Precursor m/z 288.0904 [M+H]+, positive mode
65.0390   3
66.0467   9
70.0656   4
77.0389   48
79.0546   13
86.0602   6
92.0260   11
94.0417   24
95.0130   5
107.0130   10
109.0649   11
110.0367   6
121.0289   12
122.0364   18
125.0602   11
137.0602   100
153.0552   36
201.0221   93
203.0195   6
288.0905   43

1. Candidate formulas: C12H17NO5S (+1.3 ppm), C13H19ClNO2P (-3.7 ppm), C9H15F2NO7 (+5.1 ppm), C10H11F6N3 (-9.0 ppm), C10H16F3NO3S (+9.8 ppm); 36 CHNOPSFCl formulas within 10 ppm
2. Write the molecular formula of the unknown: C12H17NO5S
3. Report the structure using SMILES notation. COc1ccc(S(=O)(=O)N2CC(CO)C2)cc1OC
4. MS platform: Bruker timsTOF Pro 2
5. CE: 20/40/60 eV combined
6. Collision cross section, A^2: 162.8
